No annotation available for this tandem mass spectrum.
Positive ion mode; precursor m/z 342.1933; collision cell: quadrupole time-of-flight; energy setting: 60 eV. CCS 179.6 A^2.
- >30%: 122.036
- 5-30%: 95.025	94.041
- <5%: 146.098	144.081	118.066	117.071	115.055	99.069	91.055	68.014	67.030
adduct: [M+H]+
formula: C18H23N5O2
smiles: CN(CC1OCCN(C)C1c1ccccc1)C(=O)c1cncnc1N
